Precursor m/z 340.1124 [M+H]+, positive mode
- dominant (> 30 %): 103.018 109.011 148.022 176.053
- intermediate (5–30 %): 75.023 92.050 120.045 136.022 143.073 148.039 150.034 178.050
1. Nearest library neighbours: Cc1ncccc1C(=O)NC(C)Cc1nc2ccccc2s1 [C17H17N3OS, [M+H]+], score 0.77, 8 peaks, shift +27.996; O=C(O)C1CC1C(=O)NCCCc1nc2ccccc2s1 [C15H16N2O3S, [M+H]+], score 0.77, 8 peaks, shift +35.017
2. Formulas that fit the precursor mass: C12H23Cl2N5S (0.0 ppm), C26H13N (+1.0 ppm), C16H22NO3PS (-2.0 ppm), C18H17N3O2S (+2.9 ppm), C11H17F3N5O2P (-6.1 ppm); 75 CHNOPSFCl formulas within 10 ppm
3. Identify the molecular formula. C18H17N3O2S
4. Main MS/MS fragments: 176.053 C10H10NS+, 148.022 C8H6NS+, 103.018 C7H3O+
5. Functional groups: amide; benzene ring; thiazole
6. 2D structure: CC(Cc1nc2ccccc2s1)NC(=O)c1ccc(C(N)=O)cc1
7. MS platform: Bruker timsTOF Pro 2
8. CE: 60 eV
9. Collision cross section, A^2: 184.9
